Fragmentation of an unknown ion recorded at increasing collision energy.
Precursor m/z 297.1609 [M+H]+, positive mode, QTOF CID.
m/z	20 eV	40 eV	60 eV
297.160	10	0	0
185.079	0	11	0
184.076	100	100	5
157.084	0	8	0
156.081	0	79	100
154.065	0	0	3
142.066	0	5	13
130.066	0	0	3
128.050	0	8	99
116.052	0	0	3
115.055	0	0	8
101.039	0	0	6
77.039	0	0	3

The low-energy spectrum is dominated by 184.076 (C12H10NO+), the high-energy spectrum by 156.081 (C11H10N+).
Q: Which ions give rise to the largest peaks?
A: 184.076 C12H10NO+; 156.081 C11H10N+; 142.066 C10H8N+; 128.050 C9H6N+
Q: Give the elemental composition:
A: C18H20N2O2
Q: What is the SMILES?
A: O=C(CCc1ccc2ccccc2n1)N1CC(O)C2(CC2)C1
